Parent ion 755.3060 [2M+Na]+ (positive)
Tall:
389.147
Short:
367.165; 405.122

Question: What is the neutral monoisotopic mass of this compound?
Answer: 366.1580
Question: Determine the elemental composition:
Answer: C21H22N2O4
Question: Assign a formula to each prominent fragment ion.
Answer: 389.147 C21H22N2NaO4+
Question: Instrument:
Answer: Bruker timsTOF Pro 2
Question: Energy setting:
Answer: 20 eV
Question: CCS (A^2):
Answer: 264.9
